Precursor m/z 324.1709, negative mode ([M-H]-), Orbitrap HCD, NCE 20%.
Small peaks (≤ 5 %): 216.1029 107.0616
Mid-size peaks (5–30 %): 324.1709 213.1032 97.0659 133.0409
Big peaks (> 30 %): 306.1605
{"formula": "C19H23N3O2", "smiles": "Nc1ccccc1NC(=O)CCCCCC(=O)Nc1ccccc1"}
